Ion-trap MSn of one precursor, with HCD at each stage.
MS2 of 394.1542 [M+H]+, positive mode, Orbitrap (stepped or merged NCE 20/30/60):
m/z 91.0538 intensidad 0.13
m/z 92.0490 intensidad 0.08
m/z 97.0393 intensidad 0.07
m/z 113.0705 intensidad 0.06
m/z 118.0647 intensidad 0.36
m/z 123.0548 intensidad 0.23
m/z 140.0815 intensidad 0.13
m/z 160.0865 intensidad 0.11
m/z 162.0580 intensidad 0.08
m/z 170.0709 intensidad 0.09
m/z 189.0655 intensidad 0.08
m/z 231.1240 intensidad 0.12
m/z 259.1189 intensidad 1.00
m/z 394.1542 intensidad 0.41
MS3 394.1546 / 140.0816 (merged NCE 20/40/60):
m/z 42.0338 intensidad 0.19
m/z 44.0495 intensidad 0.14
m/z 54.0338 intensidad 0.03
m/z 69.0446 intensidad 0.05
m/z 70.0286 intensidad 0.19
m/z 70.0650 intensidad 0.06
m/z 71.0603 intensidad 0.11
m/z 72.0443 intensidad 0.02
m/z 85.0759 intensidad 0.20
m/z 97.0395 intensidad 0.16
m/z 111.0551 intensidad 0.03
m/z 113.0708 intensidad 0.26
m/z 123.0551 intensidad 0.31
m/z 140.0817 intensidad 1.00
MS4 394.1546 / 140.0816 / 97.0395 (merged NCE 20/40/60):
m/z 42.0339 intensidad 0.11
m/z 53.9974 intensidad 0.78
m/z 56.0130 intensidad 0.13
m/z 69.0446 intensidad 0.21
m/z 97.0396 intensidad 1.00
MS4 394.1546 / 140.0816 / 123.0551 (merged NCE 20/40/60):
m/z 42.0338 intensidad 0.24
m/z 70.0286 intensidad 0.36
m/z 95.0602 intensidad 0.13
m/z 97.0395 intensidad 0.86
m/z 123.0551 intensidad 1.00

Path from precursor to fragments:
C17H24N5O4S+, minus C11H14N2O3S gives C6H10N3O+, minus C2H5N gives C4H5N2O+
C17H24N5O4S+, minus C11H14N2O3S gives C6H10N3O+, minus H3N gives C6H7N2O+
formula	C17H23N5O4S
smiles	CC1N=C(C(=O)NCCN2CCS(=O)(=O)CC2)NN(c2ccccc2)C1=O
